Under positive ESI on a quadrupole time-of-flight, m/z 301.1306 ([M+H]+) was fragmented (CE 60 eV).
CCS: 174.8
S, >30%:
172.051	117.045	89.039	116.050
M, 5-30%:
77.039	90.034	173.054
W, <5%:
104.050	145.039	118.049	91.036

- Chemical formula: C15H16N4O3
- Structure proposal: O=C(CNC(=O)c1cnn(-c2ccccc2)n1)OCC1CC1
